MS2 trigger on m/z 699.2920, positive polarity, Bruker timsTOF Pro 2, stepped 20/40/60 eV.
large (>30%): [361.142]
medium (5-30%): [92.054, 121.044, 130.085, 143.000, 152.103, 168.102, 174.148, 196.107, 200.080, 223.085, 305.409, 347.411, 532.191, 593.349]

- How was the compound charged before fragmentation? [2M+Na]+
- What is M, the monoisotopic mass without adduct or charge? 338.1525
- Best-fit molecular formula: C14H22N6O2S
- Structure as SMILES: CC(C)(C)c1cc(NC(=O)CSc2nnnn2CC(C)C)on1
